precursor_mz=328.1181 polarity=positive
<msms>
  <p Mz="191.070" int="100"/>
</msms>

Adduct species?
[M+H]+
MONOISOTOPIC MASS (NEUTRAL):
327.1107
Suggest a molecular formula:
C18H17NO5
Exercise: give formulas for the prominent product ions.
191.070 C11H11O3+
Best-matching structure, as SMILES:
COc1ccc(C=CC(=O)Nc2ccccc2C(=O)O)cc1OC
What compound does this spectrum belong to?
tranilast
Instrument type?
Orbitrap ID-X
CE:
15% (normalized)
